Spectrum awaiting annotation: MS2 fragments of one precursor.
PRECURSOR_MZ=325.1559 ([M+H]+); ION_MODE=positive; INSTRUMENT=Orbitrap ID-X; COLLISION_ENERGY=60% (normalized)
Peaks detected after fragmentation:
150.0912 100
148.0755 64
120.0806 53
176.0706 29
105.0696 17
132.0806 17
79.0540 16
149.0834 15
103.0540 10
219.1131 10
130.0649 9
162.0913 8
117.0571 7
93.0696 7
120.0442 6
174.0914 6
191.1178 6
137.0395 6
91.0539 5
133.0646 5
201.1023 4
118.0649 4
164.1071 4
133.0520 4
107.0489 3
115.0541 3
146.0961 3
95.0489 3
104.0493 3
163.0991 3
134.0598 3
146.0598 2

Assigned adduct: [M+H]+. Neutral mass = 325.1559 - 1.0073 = 324.1486 Da.
Candidates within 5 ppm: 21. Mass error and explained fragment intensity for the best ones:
C16H21FN2O4 +0.3 ppm, 100%
C12H20N8OS +1.7 ppm, 99%
C9H21FN8O2S -1.8 ppm, 70%
C10H22FN6O3P +3.5 ppm, 67%
C19H20N2O3 +3.8 ppm, 99%
Parsimony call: C19H20N2O3 (+3.8 ppm, RDBE 11) beats C16H21FN2O4, which covers the fragments equally but needs more heteroatom kinds.
Explaining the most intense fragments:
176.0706 C10H10NO2+, loss of C9H11NO
150.0912 C9H12NO+, loss of C10H9NO2
149.0834 C9H11NO+, loss of C10H10NO2
148.0755 C9H10NO+, loss of C10H11NO2
132.0806 C9H10N+, loss of C10H11NO3
120.0806 C8H10N+, loss of C11H11NO3
105.0696 C8H9+, loss of C11H12N2O3
103.0540 C8H7+, loss of C11H14N2O3
79.0540 C6H7+, loss of C13H14N2O3
Match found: C19H20N2O3 / O=C(c1cc(=O)[nH]c2c1CCCC2)N1CCOc2ccccc2C1
